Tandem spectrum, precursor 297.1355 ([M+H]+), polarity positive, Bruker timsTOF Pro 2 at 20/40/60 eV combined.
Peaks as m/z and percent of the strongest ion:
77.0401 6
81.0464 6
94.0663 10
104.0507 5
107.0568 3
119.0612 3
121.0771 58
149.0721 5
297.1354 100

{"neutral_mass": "296.1273", "formula": "C16H16N4O2", "groups": "methoxy; benzene ring; imidazole", "smiles": "COc1cccc(-c2noc(C3CCn4cncc4C3)n2)c1"}
